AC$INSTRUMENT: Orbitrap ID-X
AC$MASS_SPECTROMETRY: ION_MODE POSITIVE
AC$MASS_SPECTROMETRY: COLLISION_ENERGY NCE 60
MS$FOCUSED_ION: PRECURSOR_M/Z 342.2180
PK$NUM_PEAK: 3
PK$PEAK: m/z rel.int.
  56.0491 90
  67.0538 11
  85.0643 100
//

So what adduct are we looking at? [M+H]+
Molecule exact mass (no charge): 341.2103
Molecular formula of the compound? C20H27N3O2
Proposed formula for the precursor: C20H28N3O2+
Elucidated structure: CC(C)(C)c1nc2ccccc2n1C1CN(C(=O)C2CCCCO2)C1
